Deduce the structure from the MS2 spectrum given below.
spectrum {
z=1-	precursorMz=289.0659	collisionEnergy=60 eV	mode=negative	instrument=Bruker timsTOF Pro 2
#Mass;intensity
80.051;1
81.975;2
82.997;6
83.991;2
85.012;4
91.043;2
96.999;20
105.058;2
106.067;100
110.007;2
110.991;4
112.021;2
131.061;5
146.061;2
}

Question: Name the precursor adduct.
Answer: [M-H]-
Question: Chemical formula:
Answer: C14H14N2O3S
Question: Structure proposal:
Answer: Cc1cc(NC(=O)CCc2cscn2)ccc1C(=O)O
